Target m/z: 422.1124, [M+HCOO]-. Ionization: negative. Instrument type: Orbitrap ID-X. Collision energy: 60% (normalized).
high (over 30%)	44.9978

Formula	C18H20ClN3O4
Smiles	CCc1nnc(C2CC(O)CN2C(=O)C2COc3ccc(Cl)cc3C2)o1
